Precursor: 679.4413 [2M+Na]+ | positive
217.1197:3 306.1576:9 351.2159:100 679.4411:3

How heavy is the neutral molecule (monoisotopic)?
328.2263
Anyone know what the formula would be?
C19H28N4O
Annotated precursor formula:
C38H56N8NaO2+
How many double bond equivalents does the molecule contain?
8
Proposed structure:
CC(C)c1cc(C(=O)NC(C)C(c2ccccc2)N(C)C)nn1C
Which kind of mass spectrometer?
Bruker timsTOF Pro 2
CE:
stepped 20/40/60 eV
CCS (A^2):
287.1
